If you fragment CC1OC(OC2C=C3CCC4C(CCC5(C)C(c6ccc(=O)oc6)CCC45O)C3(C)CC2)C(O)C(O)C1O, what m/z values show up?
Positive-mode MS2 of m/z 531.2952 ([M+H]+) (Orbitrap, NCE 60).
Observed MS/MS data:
57.0332 23 C3H5O+
71.0488 100 C4H7O+
81.0695 28 C6H9+
83.0488 14 C5H7O+
85.0280 98 C4H5O2+
91.0538 12 C7H7+
93.0694 17 C7H9+
105.0695 32 C8H9+
107.0853 8 C8H11+
119.0852 22 C9H11+
131.0853 13 C10H11+
133.1009 10 C10H13+
145.1010 11 C11H13+
157.1010 11 C12H13+
159.1163 11 C12H15+
171.1172 11 C13H15+
